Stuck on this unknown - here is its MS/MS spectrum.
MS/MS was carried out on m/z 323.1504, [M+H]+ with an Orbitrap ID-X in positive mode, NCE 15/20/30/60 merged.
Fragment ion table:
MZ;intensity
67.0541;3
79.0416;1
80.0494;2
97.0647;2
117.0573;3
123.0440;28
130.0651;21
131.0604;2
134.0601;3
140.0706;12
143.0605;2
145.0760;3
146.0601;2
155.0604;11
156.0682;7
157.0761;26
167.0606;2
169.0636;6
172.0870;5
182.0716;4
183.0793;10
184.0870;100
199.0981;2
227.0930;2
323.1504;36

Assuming [M+H]+, what neutral mass results? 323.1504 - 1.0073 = 322.1431 Da.
20 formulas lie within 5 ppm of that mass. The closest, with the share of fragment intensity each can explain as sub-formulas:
C9H20FN8O2P +0.1 ppm, 89%
C18H18N4O2 +0.5 ppm, 100%
C15H19FN4O3 -3.1 ppm, 97%
Top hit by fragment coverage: C18H18N4O2 [+0.5 ppm, RDBE 12]
MS2 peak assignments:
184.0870 C11H10N3+, loss of C7H9NO2
182.0716 C11H8N3+, loss of C7H11NO2
172.0870 C10H10N3+, loss of C8H9NO2
157.0761 C10H9N2+, loss of C8H10N2O2
156.0682 C10H8N2+, loss of C8H11N2O2
155.0604 C10H7N2+, loss of C8H12N2O2
140.0706 C7H10NO2+, loss of C11H9N3
130.0651 C9H8N+, loss of C9H11N3O2
123.0440 C7H7O2+, loss of C11H12N4
Assigned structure Cc1cc(C(=O)N2CCc3[nH]cnc3C2c2cccnc2)oc1C; molecular formula C18H18N4O2.
Can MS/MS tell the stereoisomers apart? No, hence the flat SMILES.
